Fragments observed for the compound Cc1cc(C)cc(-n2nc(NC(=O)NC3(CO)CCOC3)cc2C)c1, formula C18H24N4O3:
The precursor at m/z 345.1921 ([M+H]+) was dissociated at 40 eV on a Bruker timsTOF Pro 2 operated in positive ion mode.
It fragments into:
s [> 30 %]: [228.114 [C13H14N3O+] / 202.135 [C12H16N3+]]
m [5–30 %]: [161.108 / 160.113 / 159.094 / 158.097 / 145.089]
w [≤ 5 %]: [227.130 [C13H15N4+] / 188.083 / 185.107 [C12H13N2+] / 83.049 [C5H7O+] / 71.049 [C4H7O+]]
